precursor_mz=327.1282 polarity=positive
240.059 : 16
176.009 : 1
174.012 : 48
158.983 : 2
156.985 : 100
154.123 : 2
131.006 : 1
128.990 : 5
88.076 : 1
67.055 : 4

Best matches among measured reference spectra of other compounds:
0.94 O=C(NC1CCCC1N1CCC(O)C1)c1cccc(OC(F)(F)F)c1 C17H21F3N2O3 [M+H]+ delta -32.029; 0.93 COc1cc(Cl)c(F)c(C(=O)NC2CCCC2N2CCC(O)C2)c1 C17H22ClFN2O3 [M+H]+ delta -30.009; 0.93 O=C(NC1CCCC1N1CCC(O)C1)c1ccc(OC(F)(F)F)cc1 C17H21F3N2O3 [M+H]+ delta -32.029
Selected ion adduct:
[M+H]+
neutral_monoisotopic_mass:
326.1197
Write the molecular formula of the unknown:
C16H20ClFN2O2
Formula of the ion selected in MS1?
C16H21ClFN2O2+
What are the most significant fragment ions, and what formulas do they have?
240.059 C12H12ClFNO+, 174.012 C7H6ClFNO+, 156.985 C7H3ClFO+, 128.990 C6H3ClF+, 67.055 C5H7+
Please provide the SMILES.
O=C(NC1CCCC1N1CCC(O)C1)c1ccc(F)c(Cl)c1
Instrument:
Bruker timsTOF Pro 2
Energy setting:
40 eV
